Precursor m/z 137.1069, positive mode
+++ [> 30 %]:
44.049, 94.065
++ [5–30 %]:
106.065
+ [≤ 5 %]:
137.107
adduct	[M+H]+
candidate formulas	C8H12N2 (-3.1 ppm)
formula	C8H12N2
class	Organonitrogen compounds / Amines
smiles	CNCCc1ccccn1
name	betahistine
reported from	Caenorhabditis elegans
instrument	Orbitrap ID-X
collision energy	NCE 30
